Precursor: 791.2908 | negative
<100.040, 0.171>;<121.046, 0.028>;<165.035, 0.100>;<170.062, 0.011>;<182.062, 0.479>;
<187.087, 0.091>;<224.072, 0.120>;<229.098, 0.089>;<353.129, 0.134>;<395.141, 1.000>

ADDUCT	[2M-H]-
FORMULA	C22H21FN2O4
FRAGMENTS	224.072 C11H11FNO3-; 182.062 C9H9FNO2-; 100.040 C4H6NO2-
SMILES	CC(=O)N1C=Cc2ccccc2C1CC(=O)NC(CC(=O)O)c1ccc(F)cc1
INSTRUMENT	Bruker timsTOF Pro 2
COLLISION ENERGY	60 eV
CCS	266.0
